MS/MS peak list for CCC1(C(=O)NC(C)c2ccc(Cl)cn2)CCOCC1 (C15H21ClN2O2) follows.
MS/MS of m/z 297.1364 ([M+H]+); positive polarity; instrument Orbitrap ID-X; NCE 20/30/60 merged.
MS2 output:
>30%: 69.0696 [C5H9+] / 95.0852 [C7H11+] / 113.0958 [C7H13O+] / 297.1368 [C15H22ClN2O2+] | 5-30%: 55.0540 [C4H7+] / 67.0539 [C5H7+] / 83.0852 [C6H11+] / 140.0259 [C7H7ClN+]
